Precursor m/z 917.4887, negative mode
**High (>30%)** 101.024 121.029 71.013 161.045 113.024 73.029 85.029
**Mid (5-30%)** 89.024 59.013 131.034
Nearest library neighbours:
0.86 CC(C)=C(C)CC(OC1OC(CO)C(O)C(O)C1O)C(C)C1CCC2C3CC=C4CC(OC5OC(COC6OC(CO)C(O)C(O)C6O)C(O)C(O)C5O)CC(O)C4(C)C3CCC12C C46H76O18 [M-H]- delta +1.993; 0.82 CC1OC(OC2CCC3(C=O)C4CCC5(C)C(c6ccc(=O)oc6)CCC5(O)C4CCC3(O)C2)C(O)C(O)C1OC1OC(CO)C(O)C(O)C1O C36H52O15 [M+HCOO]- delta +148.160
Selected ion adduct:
[M+HCOO]-
Exact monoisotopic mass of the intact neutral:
872.4922
Q: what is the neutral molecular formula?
C48H72O14
Precursor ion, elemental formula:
C49H73O16-
Diagnostic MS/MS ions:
113.024 = hexuronic-acid or hexose ring fragment; 59.013 = acetate or sugar cross-ring ion
What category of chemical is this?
Prenol lipids / Triterpenoids
Predicted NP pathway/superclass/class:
Terpenoids / Triterpenoids / Oleanane triterpenoids
Q: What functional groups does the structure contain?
ester, alcohol, glycoside, benzene ring
Annotated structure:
C1(O)C(CO)OC(OC2C(O)COC(OC3CCC4(C)C(CCC5(C)C4CC=C4C6CC(C)(C)CC(OC(=O)c7ccccc7)C6(CO)C(O)CC45C)C3(C)C)C2O)C(O)C1O
MS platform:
Orbitrap ID-X
Energy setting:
stepped or merged NCE 20/30/60
